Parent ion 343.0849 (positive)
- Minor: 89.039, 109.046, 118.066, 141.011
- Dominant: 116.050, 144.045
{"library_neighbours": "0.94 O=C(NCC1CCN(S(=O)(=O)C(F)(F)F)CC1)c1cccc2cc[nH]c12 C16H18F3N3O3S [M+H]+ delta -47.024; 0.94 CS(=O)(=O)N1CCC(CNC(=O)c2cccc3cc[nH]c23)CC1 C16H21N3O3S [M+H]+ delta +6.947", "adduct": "[M+H]+", "formula": "C18H15ClN2O3", "precursor_ion": "C18H16ClN2O3+", "name": "3-(3-chlorophenyl)-3-[(1H-indol-4-yl)formamido]propanoic acid", "smiles": "O=C(O)CC(NC(=O)c1cccc2[nH]ccc12)c1cccc(Cl)c1", "instrument": "Bruker timsTOF Pro 2", "collision_energy": "40 eV", "ccs": "179.1"}
